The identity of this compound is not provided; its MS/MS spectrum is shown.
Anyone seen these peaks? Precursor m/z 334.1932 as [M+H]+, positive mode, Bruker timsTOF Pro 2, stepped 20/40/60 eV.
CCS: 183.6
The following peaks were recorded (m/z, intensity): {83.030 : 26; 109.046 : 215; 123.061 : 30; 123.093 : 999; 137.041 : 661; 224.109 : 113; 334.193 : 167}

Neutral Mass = 333.1853
Diagnostic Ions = 109.046 = fluorobenzyl
Formula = C18H24FN3O2
Rdbe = 8
Smiles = c1cc(C)c(F)cc1C(=O)N(CCOC)Cc1c(C)nn(C)c1C
Name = 3-fluoro-N-(2-methoxyethyl)-4-methyl-N-[(1,3,5-trimethyl-1H-pyrazol-4-yl)methyl]benzamide
